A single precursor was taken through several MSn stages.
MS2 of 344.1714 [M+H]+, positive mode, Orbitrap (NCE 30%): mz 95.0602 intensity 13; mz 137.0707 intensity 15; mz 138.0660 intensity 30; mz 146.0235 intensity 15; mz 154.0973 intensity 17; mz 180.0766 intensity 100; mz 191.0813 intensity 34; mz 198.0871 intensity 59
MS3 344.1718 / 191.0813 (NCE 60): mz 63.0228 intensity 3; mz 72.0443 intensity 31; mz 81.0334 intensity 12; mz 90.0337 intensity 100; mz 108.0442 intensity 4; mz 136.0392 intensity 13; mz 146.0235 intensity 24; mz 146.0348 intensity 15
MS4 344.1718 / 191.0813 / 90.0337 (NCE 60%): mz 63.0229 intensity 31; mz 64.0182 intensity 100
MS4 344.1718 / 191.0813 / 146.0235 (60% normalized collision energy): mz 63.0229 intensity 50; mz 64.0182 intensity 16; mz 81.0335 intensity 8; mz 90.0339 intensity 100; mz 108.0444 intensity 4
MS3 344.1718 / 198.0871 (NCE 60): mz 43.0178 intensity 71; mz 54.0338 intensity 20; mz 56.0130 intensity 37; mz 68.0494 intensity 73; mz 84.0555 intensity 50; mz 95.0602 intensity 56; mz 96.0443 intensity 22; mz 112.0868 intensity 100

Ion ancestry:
C17H22N5O3+, minus C7H11N3O gives C10H11N2O2+, minus C4H7NO2 gives C6H4N+
C17H22N5O3+, minus C7H11N3O gives C10H11N2O2+, minus C2H7N gives C8H4NO2+
{"formula": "C17H21N5O3", "smiles": "Cc1nc(C2CCN(C(=O)Nc3ccc(C(=O)N(C)C)cc3)C2)no1"}
